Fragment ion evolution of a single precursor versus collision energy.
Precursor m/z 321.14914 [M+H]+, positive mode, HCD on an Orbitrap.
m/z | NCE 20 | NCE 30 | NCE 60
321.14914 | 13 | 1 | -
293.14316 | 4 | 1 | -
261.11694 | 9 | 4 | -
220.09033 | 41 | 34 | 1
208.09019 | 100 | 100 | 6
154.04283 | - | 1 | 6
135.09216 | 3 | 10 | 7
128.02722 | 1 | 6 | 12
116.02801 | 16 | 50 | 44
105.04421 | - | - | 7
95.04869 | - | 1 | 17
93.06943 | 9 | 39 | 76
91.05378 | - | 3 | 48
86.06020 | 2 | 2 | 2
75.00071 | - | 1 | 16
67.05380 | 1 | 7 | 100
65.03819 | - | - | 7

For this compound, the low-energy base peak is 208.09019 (C10H14N3S+) and the high-energy base peak is 67.05380 (C5H7+).
Which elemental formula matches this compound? C14H20N6OS. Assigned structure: COCc1cn(C2CC3CCC(C2)N3c2nc(C)ns2)nn1.
